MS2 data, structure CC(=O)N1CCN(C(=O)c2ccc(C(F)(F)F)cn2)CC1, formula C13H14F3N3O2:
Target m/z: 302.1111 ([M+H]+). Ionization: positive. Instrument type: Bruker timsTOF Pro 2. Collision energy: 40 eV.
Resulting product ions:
217.059[100] <C9H8F3N2O+>,146.022[62] <C6H3F3N+>,173.033[38] <C7H4F3N2+>,174.018[35] <C7H3F3NO+>,243.076[12] <C11H10F3N2O+>,242.091[8] <C11H11F3N3+>,
164.032[7],260.101[6] <C11H13F3N3O+>,192.027[4],213.064[3] <C10H8F3N2+>,199.049[3] <C9H6F3N2+>
Collision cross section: 160.1
